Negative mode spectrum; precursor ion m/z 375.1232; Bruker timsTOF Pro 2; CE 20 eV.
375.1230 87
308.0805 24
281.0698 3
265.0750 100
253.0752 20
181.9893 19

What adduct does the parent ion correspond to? [M-H]-
Write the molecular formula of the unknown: C18H21ClN4O3
Formula, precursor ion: C18H20ClN4O3-
Annotate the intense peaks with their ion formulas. 265.0750 C13H14ClN2O2-, 253.0752 C12H14ClN2O2-, 181.9893 C7H3ClN2O2-
Key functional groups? amide, pyridine, aryl chloride
Top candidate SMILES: O=C(NCc1nc(C2CC2)no1)c1cnc(OC2CCCCC2)c(Cl)c1
Compound: 5-chloro-6-(cyclohexyloxy)-N-[(3-cyclopropyl-1,2,4-oxadiazol-5-yl)methyl]pyridine-3-carboxamide
